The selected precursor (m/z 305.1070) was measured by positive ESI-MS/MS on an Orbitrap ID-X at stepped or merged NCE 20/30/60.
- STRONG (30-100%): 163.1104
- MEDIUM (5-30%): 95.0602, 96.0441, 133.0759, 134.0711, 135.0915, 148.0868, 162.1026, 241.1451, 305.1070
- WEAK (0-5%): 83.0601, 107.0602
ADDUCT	[M+H]+
FORMULA	C14H16N4O2S
SMILES	Cn1cc(C2=CCCN(S(=O)(=O)c3ccccn3)C2)cn1
